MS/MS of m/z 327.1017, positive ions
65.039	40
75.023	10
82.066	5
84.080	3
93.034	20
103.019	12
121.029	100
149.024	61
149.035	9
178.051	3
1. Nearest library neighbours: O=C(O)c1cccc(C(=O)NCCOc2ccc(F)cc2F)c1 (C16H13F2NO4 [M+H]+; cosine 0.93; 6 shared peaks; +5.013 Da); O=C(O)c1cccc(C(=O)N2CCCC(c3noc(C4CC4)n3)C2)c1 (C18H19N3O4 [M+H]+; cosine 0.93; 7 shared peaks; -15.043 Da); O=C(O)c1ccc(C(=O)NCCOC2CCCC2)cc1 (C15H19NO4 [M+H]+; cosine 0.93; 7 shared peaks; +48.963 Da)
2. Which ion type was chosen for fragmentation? [M+H]+
3. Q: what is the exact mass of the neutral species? 326.0936
4. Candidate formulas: C14H16ClFN4O2 (-0.5 ppm), C14H18N2O5S (+2.4 ppm), C12H17F3N2O3S (+9.9 ppm); 75 CHNOPSFCl formulas within 10 ppm
5. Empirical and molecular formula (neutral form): C14H18N2O5S
6. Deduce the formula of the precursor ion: C14H19N2O5S+
7. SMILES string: CS(=O)(=O)N1CCC(CNC(=O)c2ccc(C(=O)O)cc2)C1
8. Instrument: Bruker timsTOF Pro 2
9. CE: 60 eV
10. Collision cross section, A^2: 174.3
